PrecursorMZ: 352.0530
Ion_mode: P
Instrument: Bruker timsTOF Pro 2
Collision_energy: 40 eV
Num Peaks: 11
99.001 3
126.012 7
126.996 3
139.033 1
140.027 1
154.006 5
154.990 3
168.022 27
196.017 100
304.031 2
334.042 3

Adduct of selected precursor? [M+H]+
Formula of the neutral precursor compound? C15H14ClN3O3S
Assigned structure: CC(=O)Nc1ccc(Cl)c(C(=O)Nc2nc3c(s2)COCC3)c1
